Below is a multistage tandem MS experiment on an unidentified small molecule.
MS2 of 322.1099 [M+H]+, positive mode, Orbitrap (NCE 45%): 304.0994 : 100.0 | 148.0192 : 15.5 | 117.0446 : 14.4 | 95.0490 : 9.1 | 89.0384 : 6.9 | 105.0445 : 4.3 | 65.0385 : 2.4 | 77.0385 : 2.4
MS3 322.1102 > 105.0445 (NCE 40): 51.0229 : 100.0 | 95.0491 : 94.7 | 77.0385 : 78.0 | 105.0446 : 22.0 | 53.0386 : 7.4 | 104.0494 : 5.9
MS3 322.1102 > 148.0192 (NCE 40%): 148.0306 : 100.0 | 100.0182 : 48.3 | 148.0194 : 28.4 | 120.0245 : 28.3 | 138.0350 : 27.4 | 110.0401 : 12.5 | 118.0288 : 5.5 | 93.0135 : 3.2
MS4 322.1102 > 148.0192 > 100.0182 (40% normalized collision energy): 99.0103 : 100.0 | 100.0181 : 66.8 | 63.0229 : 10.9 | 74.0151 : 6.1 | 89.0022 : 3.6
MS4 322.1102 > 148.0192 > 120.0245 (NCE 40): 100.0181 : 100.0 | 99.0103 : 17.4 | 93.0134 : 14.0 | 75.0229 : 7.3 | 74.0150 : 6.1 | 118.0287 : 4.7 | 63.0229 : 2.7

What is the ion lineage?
C17H13FN5O+ -(C9H10N4)-> C8H3FNO+ -(CHFO)-> C7H2N+
C17H13FN5O+ -(C9H10N4)-> C8H3FNO+ -(CO)-> C7H3FN+
1. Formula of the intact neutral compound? C17H12FN5O
2. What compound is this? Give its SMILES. C(#N)c1ccc(C(=O)Nc2nc(C)n(-c3ccccc3)n2)c(F)c1
